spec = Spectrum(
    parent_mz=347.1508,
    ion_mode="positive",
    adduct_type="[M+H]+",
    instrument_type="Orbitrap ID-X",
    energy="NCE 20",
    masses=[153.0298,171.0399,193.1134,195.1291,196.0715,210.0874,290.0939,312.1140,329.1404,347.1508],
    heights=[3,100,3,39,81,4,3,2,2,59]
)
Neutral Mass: 346.1441
Formula: C17H19FN4O3
Fragments: 210.0874 C9H12N3O3+; 196.0715 C8H10N3O3+; 195.1291 C11H16FN2+
Groups: amide, aniline nitrogen, benzene ring, piperazine, pyrimidine, aryl fluoride
Smiles: CC1CN(c2cccc(F)c2)CCN1C(=O)c1cn(C)c(=O)[nH]c1=O
